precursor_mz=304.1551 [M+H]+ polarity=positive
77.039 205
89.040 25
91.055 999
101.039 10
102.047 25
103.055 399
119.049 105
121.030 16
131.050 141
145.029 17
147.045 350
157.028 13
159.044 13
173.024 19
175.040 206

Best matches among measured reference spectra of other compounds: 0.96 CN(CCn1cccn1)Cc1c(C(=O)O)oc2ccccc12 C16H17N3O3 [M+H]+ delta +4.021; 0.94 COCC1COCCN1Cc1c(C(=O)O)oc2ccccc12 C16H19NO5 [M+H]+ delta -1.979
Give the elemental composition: C17H21NO4
Interpreted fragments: 175.040 C10H7O3+; 147.045 C9H7O2+; 131.050 C9H7O+; 119.049 C8H7O+; 103.055 C8H7+; 91.055 C7H7+; 77.039 C6H5+
Anything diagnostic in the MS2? 77.039 = phenyl
Index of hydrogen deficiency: 8
Candidate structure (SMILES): O1CCCC(N(CC)Cc2c(C(=O)O)oc3ccccc23)C1
Instrument: Bruker timsTOF Pro 2
Collision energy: 60 eV
